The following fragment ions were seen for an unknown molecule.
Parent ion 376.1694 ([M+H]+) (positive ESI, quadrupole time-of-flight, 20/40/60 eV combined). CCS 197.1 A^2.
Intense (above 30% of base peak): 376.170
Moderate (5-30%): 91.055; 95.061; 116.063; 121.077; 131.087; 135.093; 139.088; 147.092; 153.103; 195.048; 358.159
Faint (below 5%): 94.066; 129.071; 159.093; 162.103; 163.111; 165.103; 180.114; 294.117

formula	C19H25N3O3S
smiles	C1CCCc2ccc(S(=O)(=O)N3CC(CO)C(c4cnn(C)c4)C3)cc21
